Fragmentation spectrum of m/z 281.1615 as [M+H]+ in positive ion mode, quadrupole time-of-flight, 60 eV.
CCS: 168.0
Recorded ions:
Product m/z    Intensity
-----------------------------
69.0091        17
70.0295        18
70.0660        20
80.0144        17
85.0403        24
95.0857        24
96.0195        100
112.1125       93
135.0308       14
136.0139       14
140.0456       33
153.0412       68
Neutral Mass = 280.1535
Precursor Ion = C13H21N4O3+
Fragments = 153.0412 C5H5N4O2+, 140.0456 C5H6N3O2+, 112.1125 C7H14N+, 96.0195 C3H2N3O+, 95.0857 C7H11+
Formula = C13H20N4O3
Rdbe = 6
Groups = ester; amide; methoxy; piperidine
Smiles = COC(=O)c1cn(CC(=O)N2C(C)CCCC2C)nn1
Name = methyl 1-[2-(2,6-dimethylpiperidin-1-yl)-2-oxoethyl]-1H-1,2,3-triazole-4-carboxylate
